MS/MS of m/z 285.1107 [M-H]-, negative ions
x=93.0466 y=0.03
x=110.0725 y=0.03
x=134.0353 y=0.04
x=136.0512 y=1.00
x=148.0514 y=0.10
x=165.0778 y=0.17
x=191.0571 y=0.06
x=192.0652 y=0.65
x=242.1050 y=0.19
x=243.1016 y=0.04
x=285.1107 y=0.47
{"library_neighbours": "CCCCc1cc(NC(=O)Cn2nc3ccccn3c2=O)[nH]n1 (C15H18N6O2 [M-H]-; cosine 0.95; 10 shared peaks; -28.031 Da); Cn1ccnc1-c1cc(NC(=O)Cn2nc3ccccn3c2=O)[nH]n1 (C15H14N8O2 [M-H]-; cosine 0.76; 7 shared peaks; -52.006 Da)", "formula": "C13H14N6O2", "precursor_ion": "C13H13N6O2-", "name": "N-(3-ethyl-1H-pyrazol-5-yl)-2-{3-oxo-2H,3H-[1,2,4]triazolo[4,3-a]pyridin-2-yl}acetamide", "smiles": "CCc1cc(NC(=O)Cn2nc3ccccn3c2=O)[nH]n1", "instrument": "Bruker timsTOF Pro 2", "collision_energy": "20 eV", "ccs": "171.5"}
